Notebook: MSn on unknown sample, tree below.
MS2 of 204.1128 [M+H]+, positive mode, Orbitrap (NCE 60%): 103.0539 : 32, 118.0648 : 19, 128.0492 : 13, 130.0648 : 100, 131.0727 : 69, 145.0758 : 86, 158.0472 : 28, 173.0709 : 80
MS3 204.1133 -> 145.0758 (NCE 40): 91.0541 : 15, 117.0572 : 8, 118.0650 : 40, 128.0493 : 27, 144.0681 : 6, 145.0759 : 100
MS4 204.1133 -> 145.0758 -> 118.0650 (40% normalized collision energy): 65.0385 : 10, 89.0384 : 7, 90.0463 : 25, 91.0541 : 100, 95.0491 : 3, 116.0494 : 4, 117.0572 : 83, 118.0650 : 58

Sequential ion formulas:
C11H14N3O+ -(C2H5NO)-> C9H9N2+ -(CHN)-> C8H8N+
Formula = C11H13N3O
Smiles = CNC1Cc2cccc3[nH]c(=O)n(c23)C1
Name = Sumanirole
